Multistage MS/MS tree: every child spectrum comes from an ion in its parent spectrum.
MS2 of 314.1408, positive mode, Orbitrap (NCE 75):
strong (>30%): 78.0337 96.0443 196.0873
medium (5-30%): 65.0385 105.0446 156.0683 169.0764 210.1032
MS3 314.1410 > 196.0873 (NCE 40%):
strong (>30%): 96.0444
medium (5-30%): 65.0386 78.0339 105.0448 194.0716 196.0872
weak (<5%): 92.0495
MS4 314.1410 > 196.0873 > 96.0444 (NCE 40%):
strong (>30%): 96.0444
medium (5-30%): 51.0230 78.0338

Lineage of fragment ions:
C19H16N5+ -(C7H6N2)-> C12H10N3+
1. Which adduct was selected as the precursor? [M+H]+
2. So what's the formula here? C19H15N5
3. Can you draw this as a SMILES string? c1ccc(-c2nc3c(c(-n4ccc5cnccc54)n2)CCC3)nc1
